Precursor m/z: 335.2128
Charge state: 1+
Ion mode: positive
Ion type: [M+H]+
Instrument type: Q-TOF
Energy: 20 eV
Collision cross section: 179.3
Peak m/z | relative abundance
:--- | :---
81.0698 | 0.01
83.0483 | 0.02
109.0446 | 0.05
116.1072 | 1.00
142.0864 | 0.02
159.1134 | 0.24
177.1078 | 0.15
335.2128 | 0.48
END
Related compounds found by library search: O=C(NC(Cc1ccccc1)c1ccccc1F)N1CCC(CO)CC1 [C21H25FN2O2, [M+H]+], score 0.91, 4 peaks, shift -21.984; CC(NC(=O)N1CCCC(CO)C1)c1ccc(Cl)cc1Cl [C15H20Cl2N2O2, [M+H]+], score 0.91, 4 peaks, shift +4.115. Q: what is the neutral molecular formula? C19H27FN2O2. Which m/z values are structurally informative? 109.0446 = fluorobenzyl. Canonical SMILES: CN(CC1CCOC1)C(=O)NC(c1ccccc1F)C1CCCC1.
